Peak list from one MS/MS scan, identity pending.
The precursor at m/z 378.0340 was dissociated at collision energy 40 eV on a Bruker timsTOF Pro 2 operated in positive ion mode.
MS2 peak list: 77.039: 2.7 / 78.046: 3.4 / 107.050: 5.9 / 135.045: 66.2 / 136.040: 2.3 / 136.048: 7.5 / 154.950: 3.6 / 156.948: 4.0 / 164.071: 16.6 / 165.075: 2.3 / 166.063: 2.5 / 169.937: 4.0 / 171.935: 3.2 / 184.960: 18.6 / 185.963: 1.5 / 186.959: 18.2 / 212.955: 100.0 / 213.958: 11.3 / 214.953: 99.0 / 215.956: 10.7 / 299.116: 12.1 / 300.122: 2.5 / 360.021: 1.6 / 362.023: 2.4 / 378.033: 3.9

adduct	[M+H]+
neutral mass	377.0263
precursor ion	C17H17BrNO4+
fragments	212.955 C8H6BrO2+, 184.960 C7H6BrO+, 135.045 C8H7O2+
diagnostic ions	135.045 = methylenedioxybenzyl or methoxybenzoyl; 77.039 = phenyl
formula	C17H16BrNO4
rdbe	10
groups	amide; methoxy; benzene ring; aryl bromide
smiles	COc1ccc(Br)c(C(=O)Nc2ccc3c(c2)OCCCO3)c1
